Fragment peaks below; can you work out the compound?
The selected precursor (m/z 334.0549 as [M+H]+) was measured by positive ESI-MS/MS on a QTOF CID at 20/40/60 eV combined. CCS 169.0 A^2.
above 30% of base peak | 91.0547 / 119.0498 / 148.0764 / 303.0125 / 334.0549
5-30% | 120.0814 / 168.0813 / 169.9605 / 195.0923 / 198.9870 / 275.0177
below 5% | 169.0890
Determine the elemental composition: C15H16BrN3O
Resolved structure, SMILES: CNC(=O)c1cccc(CNc2ncc(C)cc2Br)c1
